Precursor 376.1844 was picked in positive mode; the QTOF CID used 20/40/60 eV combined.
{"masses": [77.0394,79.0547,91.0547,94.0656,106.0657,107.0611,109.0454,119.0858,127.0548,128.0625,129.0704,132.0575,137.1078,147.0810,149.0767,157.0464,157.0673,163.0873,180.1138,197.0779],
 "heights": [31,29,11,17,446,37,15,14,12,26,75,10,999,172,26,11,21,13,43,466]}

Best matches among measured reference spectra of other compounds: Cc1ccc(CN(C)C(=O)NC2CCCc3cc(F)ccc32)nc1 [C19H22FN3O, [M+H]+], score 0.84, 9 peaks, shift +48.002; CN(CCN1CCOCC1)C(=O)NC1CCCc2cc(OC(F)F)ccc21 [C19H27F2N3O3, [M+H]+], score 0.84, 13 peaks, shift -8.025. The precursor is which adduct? [M+H]+. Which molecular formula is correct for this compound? C20H23F2N3O2. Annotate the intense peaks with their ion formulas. 197.0779 C11H11F2O+; 137.1078 C8H13N2+; 106.0657 C7H8N+. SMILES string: Cc1ccc(CN(C)C(=O)NC2CCCc3cc(OC(F)F)ccc32)nc1.
